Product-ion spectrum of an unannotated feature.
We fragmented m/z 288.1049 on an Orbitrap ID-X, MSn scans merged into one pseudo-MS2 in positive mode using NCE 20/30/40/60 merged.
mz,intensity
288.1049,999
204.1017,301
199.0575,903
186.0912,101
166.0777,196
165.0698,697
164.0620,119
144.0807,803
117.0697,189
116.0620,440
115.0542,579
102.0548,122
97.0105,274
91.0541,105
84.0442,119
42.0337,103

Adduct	[M+H]+
Diagnostic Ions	91.0541 = benzyl/tropylium
Formula	C16H17NO2S
Rdbe	9
Name	3-(1-(Thiophen-2-yl)-3,4-dihydroisoquinolin-2(1h)-yl)propanoic acid
Smiles	O=C(O)CCN1CCc2ccccc2C1c1cccs1
